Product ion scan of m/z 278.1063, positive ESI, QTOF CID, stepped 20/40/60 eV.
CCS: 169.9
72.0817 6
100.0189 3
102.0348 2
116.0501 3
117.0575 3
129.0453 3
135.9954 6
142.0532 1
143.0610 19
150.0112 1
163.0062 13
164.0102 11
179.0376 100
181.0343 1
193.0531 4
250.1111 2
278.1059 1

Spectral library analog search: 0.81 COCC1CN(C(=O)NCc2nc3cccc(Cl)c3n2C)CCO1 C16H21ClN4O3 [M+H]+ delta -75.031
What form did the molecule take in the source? [M+H]+
Formula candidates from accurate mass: C7H15F4N5S (+2.1 ppm), C6H14F3N5O4 (-2.8 ppm), C14H16ClN3O (+3.0 ppm), C13H21Cl2NO (-3.6 ppm), C12H12FN5O2 (+5.5 ppm); 26 CHNOPSFCl formulas within 10 ppm
Which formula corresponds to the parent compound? C14H16ClN3O
Lost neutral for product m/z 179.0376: C5H9NO
functional_groups: lactam, aniline nitrogen, nitrile, benzene ring, aryl chloride
Annotated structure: CCN1CCCN(c2ccc(C#N)c(Cl)c2)CC1=O
